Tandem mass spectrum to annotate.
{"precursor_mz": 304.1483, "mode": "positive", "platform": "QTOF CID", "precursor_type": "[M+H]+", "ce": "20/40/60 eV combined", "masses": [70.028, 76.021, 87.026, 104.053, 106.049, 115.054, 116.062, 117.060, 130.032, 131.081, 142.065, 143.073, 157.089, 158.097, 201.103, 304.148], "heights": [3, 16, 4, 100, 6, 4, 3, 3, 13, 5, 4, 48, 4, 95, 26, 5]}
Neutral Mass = 303.1405
Precursor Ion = C16H22N3OS+
Formula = C16H21N3OS
Name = N-[2-(4-methyl-1H-indol-3-yl)ethyl]thiomorpholine-4-carboxamide
Smiles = Cc1cccc2[nH]cc(CCNC(=O)N3CCSCC3)c12
